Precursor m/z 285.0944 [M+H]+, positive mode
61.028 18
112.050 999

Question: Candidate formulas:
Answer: C17H16O2S (+0.1 ppm), C9H12N6O5 (+0.7 ppm), C10H16N6S2 (-2.3 ppm), C11H19Cl2FN2O (+4.5 ppm); 18 CHNOPSFCl formulas within 5 ppm
Question: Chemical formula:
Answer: C9H12N6O5
Question: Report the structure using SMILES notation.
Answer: [N-]=[N+]=NC1(CO)OC(n2ccc(N)nc2=O)C(O)C1O
Question: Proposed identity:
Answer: 4'-Azidocytidine
Question: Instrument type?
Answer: Orbitrap ID-X
Question: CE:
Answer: NCE 20%
